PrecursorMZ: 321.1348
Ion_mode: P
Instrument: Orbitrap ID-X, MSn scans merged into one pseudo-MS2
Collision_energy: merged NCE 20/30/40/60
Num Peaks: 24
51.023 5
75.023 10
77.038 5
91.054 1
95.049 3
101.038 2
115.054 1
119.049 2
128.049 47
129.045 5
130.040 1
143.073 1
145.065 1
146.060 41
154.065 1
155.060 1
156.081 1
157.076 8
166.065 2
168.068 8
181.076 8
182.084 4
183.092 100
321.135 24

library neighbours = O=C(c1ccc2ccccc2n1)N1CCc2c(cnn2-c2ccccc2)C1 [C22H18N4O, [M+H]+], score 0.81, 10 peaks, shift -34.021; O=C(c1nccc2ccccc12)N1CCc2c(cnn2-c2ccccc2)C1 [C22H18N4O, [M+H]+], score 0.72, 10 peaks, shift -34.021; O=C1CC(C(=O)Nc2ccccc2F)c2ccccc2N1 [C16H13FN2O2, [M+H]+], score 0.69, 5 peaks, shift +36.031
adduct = [M+H]+
neutral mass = 320.1273
formula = C18H16N4O2
fragments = 183.092 C12H11N2+, 181.076 C12H9N2+, 157.076 C10H9N2+, 146.060 C9H8NO+, 128.049 C9H6N+
diagnostic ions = 77.038 = phenyl
smiles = c1(C(N)=O)cc(OC2CN(c3ccc4ccccc4n3)C2)ccn1
